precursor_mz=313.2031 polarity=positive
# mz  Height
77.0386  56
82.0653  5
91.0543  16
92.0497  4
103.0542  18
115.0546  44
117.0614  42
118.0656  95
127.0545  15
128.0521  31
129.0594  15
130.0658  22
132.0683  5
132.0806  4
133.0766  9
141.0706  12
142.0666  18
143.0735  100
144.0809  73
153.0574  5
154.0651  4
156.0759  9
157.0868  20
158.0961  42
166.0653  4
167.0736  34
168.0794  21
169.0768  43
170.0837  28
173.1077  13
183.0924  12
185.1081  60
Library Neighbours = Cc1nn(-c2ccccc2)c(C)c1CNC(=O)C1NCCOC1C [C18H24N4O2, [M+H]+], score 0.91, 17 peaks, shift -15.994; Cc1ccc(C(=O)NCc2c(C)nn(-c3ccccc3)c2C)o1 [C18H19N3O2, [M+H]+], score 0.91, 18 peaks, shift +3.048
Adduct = [M+H]+
Neutral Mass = 312.1950
Formula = C18H24N4O
Fragments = 185.1081 C12H13N2+; 170.0837 C11H10N2+; 169.0768 C11H9N2+; 167.0736 C12H9N+; 77.0386 C6H5+
Smiles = Cc1nn(-c2ccccc2)c(C)c1CN(C)C(=O)NCC1CC1
Name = 3-(cyclopropylmethyl)-1-[(3,5-dimethyl-1-phenyl-1H-pyrazol-4-yl)methyl]-1-methylurea
Instrument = Bruker timsTOF Pro 2
Collision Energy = 60 eV
Ccs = 181.1
